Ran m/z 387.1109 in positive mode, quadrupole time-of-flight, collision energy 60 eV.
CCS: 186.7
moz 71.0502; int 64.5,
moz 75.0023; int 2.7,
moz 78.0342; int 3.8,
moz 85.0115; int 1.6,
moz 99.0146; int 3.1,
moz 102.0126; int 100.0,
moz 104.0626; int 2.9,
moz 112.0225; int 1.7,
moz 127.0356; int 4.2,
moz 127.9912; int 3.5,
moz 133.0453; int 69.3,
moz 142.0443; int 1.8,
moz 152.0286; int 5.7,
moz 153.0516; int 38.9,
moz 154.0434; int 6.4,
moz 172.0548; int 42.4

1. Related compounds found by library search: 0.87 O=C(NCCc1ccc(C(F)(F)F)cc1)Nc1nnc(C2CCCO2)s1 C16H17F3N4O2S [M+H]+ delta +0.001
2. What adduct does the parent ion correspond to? [M+H]+
3. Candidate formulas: C10H16F6N4O5 (+2.9 ppm), C16H17F3N4O2S (+3.1 ppm), C26H14N2O2 (-4.9 ppm), C12H24Cl2N6O2S (-5.8 ppm); 171 CHNOPSFCl formulas within 10 ppm
4. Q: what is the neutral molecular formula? C16H17F3N4O2S
5. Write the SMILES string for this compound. CC(NC(=O)Nc1nnc(C2CCCO2)s1)c1cccc(C(F)(F)F)c1
6. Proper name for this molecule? 3-[5-(oxolan-2-yl)-1,3,4-thiadiazol-2-yl]-1-{1-[3-(trifluoromethyl)phenyl]ethyl}urea
